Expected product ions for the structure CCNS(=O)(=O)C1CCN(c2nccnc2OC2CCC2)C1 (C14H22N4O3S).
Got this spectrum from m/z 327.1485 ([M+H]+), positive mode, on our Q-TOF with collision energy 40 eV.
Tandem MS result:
over 30%: 164.082 [C8H10N3O+]
5 to 30%: 135.056 [C7H7N2O+]	147.056 [C8H7N2O+]	218.130 [C12H16N3O+]
up to 5%: 97.040 [C4H5N2O+]	119.061 [C7H7N2+]	124.051 [C5H6N3O+]	136.052	136.088 [C7H10N3+]	137.072 [C7H9N2O+]	148.087 [C8H10N3+]	149.059	162.067 [C8H8N3O+]	163.074	177.090	273.102 [C10H17N4O3S+]
